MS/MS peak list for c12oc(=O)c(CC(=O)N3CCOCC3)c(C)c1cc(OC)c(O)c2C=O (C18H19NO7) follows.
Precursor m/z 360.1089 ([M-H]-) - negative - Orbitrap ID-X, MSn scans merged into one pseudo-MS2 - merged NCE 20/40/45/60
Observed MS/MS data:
m/z|INTENSITY
68.998|8
131.050|8
147.045|15
158.037|10
159.045|6
175.040|39
186.032|14
203.035|95
231.029|20
317.089|32
345.084|17
360.107|100
